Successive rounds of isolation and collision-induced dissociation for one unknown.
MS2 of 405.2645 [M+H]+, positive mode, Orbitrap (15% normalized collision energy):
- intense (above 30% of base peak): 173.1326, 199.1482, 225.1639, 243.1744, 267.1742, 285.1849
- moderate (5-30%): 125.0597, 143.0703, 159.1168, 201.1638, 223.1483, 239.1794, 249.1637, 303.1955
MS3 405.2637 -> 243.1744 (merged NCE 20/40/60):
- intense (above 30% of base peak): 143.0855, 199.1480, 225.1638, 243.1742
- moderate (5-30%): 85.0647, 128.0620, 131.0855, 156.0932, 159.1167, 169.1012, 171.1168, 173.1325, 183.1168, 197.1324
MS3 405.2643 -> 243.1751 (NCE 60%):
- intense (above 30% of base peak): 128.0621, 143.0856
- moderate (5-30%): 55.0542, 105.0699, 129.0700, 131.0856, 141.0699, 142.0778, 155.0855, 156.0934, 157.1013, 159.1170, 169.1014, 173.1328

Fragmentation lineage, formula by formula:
C24H37O5+ -(C7H14O4)-> C17H23O+
C24H37O5+ -(C7H14O4)-> C17H23O+
Question: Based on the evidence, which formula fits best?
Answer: C24H36O5
Question: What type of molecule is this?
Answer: Delta valerolactones
Question: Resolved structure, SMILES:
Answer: CCC(C)C(=O)OC1CC(C)C=C2C=CC(C)C(CCC3CC(O)CC(=O)O3)C21
Question: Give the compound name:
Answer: lovastatin
Question: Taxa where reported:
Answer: Aspergillus terreus, Monascus ruber and 3 more
